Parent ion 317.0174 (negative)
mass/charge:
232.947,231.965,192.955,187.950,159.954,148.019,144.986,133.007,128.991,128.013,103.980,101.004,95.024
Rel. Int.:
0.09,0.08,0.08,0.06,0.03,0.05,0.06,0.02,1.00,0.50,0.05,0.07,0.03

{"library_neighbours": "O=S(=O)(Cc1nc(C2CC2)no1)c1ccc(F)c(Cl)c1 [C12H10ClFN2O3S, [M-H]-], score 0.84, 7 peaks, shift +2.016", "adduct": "[M-H]-", "neutral_mass": "318.0241", "candidate_formulas": "C11H4F2N8S (-0.3 ppm), C12H10Cl2F2N4 (-1.2 ppm), C12H12ClFN2O3S (+1.8 ppm), C13H7FN4O3S (+7.5 ppm), C10H16Cl2O7 (-8.3 ppm); 94 CHNOPSFCl formulas within 10 ppm", "formula": "C12H12ClFN2O3S", "smiles": "CCCc1noc(CS(=O)(=O)c2ccc(F)c(Cl)c2)n1", "instrument": "Bruker timsTOF Pro 2", "collision_energy": "60 eV", "ccs": "165.9"}
